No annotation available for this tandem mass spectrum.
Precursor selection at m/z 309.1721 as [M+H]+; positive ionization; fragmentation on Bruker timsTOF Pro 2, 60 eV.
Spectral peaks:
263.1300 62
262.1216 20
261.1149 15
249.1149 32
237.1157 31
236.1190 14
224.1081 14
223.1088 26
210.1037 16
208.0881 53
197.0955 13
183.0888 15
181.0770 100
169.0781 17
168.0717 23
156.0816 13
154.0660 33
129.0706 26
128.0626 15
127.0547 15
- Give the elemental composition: C18H20N4O
- Connectivity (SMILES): n1cc(-c2ccc(C)c(CC#N)c2)cnc1N1CCCC(O)C1
